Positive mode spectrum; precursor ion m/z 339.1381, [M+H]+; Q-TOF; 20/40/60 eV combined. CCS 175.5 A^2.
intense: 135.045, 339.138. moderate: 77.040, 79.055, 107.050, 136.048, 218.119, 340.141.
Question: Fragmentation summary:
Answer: 135.045 C8H7O2+; 107.050 C7H7O+; 77.040 C6H5+
Question: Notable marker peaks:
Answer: 77.040 = phenyl
Question: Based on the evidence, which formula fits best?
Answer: C16H22N2O4S
Question: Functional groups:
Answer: amide, phenol, sulfonamide, benzene ring, piperidine
Question: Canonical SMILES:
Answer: Cc1ccc(C(=O)N2CCCC(N3CCCS3(=O)=O)C2)cc1O
